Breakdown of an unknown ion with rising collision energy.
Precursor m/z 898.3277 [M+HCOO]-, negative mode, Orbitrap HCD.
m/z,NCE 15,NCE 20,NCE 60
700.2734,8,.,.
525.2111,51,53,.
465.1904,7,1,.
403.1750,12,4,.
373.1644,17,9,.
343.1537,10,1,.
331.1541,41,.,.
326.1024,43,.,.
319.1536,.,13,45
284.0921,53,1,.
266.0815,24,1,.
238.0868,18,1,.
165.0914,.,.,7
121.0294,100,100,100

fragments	525.2111 C29H33O9-; 319.1536 C18H23O5-; 284.0921 C16H14NO4-; 266.0815 C16H12NO3-; 238.0868 C15H12NO2-; 121.0294 C7H5O2-
formula	C47H51NO14
smiles	CC(=O)OC1C(=O)C2(C)C(O)CC3OCC3(OC(C)=O)C2C(OC(=O)c2ccccc2)C2(O)CC(OC(=O)C(O)C(NC(=O)c3ccccc3)c3ccccc3)C(C)=C1C2(C)C
name	7-Epitaxol
reported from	Taxus cuspidata, Taxus baccata and 8 more
